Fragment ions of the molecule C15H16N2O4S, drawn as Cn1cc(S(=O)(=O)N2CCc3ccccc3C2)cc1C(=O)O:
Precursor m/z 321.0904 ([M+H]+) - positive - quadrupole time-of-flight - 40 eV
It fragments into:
• 105.070 → 2 <C8H9+>
• 124.040 → 13 <C6H6NO2+>
• 130.066 → 3 <C9H8N+>
• 132.081 → 30 <C9H10N+>
• 140.035 → 100
• 188.002 → 27 <C6H6NO4S+>
Collision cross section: 170.9
